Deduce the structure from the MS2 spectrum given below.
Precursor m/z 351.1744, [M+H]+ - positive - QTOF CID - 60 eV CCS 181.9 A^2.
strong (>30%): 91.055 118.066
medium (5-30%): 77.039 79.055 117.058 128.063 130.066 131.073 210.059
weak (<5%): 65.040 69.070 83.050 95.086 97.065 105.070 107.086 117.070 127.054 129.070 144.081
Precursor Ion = C18H27N2O3S+
Fragments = 210.059 C10H12NO2S+, 130.066 C9H8N+, 118.066 C8H8N+, 91.055 C7H7+, 79.055 C6H7+
Formula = C18H26N2O3S
Rdbe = 7
Smiles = N1(c2cccc(CNC3C4CCOC4C3(C)C)c2)CCCS1(=O)=O
